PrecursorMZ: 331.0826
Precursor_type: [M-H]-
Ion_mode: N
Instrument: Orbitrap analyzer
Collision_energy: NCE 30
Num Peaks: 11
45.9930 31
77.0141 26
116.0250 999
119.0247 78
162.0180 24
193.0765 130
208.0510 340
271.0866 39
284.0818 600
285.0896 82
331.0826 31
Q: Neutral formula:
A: C18H12N4O3
Q: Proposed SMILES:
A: c1([N+](=O)[O-])ccc(Nc2ccccc2-c2ccccc2)c2nonc12
Q: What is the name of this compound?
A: 10074-G5
